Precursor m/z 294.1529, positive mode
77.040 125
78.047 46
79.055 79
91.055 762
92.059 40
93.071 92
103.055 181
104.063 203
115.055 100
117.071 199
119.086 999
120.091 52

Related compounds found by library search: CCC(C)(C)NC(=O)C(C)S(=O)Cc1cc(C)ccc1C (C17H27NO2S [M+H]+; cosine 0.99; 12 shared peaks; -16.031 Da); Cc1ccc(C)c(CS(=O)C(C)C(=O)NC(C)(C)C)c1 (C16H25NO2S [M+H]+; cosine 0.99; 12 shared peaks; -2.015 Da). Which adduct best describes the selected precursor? [M+H]+. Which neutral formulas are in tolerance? C16H23NO2S (+2.3 ppm), C11H18F3N5O (-2.5 ppm), C12H23NO7 (-6.2 ppm); 14 CHNOPSFCl formulas within 10 ppm. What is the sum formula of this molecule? C16H23NO2S. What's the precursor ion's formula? C16H24NO2S+. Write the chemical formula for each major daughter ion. 119.086 C9H11+, 117.071 C9H9+, 104.063 C8H8+, 103.055 C8H7+, 93.071 C7H9+, 91.055 C7H7+, 77.040 C6H5+. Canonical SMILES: Cc1ccc(C)c(CS(=O)CC(=O)NC2CCCC2)c1. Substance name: N-cyclopentyl-2-[(2,5-dimethylphenyl)methanesulfinyl]acetamide. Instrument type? Bruker timsTOF Pro 2. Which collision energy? 60 eV. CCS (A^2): 248.1.
